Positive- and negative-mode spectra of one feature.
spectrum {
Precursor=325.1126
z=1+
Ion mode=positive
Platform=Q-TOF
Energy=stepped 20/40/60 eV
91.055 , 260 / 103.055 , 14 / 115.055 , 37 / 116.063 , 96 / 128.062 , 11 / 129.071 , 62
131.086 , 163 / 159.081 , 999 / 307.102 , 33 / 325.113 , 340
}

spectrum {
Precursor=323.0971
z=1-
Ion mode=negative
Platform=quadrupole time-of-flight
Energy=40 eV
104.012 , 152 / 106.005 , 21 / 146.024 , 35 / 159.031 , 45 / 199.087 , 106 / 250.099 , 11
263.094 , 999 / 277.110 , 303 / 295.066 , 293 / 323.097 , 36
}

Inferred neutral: 324.1053 from 325.1126 as [M+H]+, 324.1044 from 323.0971 as [M-H]-
formula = C17H16N4OS
fragments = from the [M+H]+ precursor, 159.081 C11H11O+, 131.086 C10H11+, 129.071 C10H9+, 116.063 C9H8+, 91.055 C7H7+
smiles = N#Cc1c(NC(=O)c2ccc3c(c2)CCCC3)nc2n1CCS2
